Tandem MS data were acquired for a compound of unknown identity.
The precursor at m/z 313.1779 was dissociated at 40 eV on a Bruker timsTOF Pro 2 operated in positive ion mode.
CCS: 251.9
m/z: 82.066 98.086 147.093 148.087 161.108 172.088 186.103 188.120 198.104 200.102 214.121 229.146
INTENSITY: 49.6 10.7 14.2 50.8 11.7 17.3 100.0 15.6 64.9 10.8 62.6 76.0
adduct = [M+H]+
formula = C16H20N6O
groups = tertiary amine, aniline nitrogen, nitrile, pyridine, piperazine
smiles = Cc1cc(C)c(C#N)c(N2CCN(C)C(c3nc(C)no3)C2)n1
